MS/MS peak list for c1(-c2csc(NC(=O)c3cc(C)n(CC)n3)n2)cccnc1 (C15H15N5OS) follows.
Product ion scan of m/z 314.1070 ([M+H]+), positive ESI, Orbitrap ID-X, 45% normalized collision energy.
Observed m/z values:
0-5%:
97.011 127.050 179.028
5-30%:
83.060 [C4H7N2+] 109.040 [C5H5N2O+] 111.092 [C6H11N2+]
30-100%:
137.071 [C7H9N2O+] 155.081 204.023 [C9H6N3OS+] 314.107 [C15H16N5OS+]
